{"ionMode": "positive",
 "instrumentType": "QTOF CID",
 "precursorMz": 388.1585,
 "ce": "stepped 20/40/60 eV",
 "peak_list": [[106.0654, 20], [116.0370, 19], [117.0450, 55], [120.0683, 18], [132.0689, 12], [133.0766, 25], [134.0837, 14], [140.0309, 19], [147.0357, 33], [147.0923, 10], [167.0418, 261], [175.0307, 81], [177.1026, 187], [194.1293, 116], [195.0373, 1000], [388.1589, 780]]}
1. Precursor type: [M+H]+
2. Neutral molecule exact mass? 387.1507
3. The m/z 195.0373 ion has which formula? C9H5F2N2O+
4. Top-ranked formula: C19H19F2N5O2
5. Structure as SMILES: O=C(NCc1cccc(N2CCOCC2)n1)c1ccc2[nH]c(C(F)F)nc2c1
